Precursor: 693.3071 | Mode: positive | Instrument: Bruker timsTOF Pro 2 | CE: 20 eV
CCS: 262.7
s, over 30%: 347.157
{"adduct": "[2M+H]+", "formula": "C19H20F2N2O2"}
